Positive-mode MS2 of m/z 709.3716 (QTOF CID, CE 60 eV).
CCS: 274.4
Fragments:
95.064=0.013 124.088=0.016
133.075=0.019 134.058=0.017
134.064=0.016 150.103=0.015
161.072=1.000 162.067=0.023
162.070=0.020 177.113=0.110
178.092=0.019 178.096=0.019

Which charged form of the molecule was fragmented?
[2M+H]+
Neutral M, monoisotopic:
354.1804
Give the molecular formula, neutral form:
C18H22N6O2
Annotated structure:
c1(NC2CC2)ccc(C(=O)NC2CCC(=O)NC2c2cnn(C)c2)cn1
